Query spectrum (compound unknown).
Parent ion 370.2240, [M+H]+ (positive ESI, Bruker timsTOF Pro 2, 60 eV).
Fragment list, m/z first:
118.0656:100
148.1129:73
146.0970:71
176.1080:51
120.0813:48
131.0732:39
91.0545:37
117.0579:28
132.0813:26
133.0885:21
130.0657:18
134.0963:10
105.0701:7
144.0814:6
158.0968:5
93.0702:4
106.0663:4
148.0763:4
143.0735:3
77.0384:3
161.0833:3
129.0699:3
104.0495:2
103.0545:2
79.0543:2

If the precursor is [M+H]+, then M = 370.2240 - 1.0073 = 369.2167 Da.
Accurate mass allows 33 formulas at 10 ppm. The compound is C20H27N5O2 (+0.7 ppm, 10 rings plus double bonds).
Product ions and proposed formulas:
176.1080 C11H14NO+, loss of C9H14N4O
148.1129 C10H14N+, loss of C10H14N4O2
146.0970 C10H12N+, loss of C10H16N4O2
132.0813 C9H10N+, loss of C11H18N4O2
131.0732 C9H9N+, loss of C11H19N4O2
120.0813 C8H10N+, loss of C12H18N4O2
118.0656 C8H8N+, loss of C12H20N4O2
117.0579 C8H7N+, loss of C12H21N4O2
91.0545 C7H7+, loss of C13H21N5O2; benzyl/tropylium
Fragmentation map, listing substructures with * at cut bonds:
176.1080 *Cc1ccccc1N1CCOCC1
120.0813 *CNCc1ccccc1*
118.0656 *CNCc1ccccc1*
117.0579 *CNCc1ccccc1*
Answer: C20H27N5O2, NC(=O)c1cnn2c1CC(CNCc1ccccc1N1CCOCC1)CC2
A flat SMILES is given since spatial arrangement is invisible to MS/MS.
